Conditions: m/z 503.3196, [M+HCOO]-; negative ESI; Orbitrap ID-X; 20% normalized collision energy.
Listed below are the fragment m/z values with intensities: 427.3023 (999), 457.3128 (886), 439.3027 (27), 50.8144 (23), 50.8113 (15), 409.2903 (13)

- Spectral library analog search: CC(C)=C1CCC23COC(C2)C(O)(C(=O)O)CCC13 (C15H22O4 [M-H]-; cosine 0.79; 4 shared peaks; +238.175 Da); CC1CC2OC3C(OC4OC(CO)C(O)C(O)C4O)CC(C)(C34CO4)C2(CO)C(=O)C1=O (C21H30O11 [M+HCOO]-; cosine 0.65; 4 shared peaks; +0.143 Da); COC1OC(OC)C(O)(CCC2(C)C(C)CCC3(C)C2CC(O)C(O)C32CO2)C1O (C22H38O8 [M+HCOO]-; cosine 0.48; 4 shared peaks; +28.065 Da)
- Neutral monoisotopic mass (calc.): 458.3217
- Possible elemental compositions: C21H42N6O5 (-0.6 ppm), C16H43ClN10O3 (+1.3 ppm), C26H44F2O4 (+1.4 ppm); 24 CHNOPSFCl formulas within 5 ppm
- Top-ranked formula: C21H42N6O5
- What's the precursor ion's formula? C22H43N6O7-
- Key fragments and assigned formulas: 457.3128 C21H41N6O5-; 427.3023 C20H39N6O4-
- Annotated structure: CC(C)CC(N)C(=O)NC(CO)C(=O)NC(CCCCN)C(=O)NC(CC(C)C)C(N)=O
- Title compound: LSKL, Inhibitor of Thrombospondin (TSP-1)
